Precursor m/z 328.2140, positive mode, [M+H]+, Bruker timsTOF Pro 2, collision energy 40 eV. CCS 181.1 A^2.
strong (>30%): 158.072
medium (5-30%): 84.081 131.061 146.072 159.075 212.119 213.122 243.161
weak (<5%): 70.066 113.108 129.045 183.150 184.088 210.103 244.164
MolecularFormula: C18H25N5O. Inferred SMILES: CC(C)NC(=O)N(C)C1CCN(c2ncnc3ccccc23)CC1. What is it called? 1-methyl-3-(propan-2-yl)-1-[1-(quinazolin-4-yl)piperidin-4-yl]urea.
